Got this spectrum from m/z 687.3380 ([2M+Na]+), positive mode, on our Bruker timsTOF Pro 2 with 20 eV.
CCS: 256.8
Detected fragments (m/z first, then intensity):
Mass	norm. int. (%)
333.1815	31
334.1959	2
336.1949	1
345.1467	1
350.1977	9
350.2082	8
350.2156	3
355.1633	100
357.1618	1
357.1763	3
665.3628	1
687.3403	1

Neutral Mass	332.1736
Formula	C18H24N2O4
Fragments	355.1633 C18H24N2NaO4+
